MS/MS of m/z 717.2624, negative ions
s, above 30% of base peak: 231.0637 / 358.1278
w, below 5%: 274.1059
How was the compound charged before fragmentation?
[2M-H]-
Write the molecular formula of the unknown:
C17H20F3NO4
Which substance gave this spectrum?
2-(4-{2-methyl-3-[3-(trifluoromethyl)phenyl]propanoyl}morpholin-2-yl)acetic acid
Resolved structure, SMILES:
CC(Cc1cccc(C(F)(F)F)c1)C(=O)N1CCOC(CC(=O)O)C1
Instrument:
Bruker timsTOF Pro 2
Energy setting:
20/40/60 eV combined
CCS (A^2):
252.2
